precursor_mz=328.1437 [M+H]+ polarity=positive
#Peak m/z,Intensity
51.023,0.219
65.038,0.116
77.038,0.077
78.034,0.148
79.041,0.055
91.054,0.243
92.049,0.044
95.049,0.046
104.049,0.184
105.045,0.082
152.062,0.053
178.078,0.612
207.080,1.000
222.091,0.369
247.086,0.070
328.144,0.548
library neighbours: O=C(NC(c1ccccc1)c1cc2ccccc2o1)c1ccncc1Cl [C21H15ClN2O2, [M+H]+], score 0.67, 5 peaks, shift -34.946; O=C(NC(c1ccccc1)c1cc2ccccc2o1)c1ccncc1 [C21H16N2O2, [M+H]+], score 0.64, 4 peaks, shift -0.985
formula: C21H17N3O
precursor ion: C21H18N3O+
name: 2-phenyl-5-(3-pyridinyl)-1,10b-dihydropyrazolo[1,5-c][1,3]benzoxazine
smiles: c1ccc(C2=NN3C(C2)c2ccccc2OC3c2cccnc2)cc1
instrument: Orbitrap ID-X, MSn scans merged into one pseudo-MS2
collision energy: NCE 20/40/45/60 merged
